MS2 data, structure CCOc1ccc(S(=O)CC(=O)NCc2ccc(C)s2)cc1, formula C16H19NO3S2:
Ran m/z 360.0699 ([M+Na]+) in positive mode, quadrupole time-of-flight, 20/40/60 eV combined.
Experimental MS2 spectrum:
191.0380 [100]
192.0220 [5]
193.0347 [6]
360.0708 [94]
CCS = 184.7
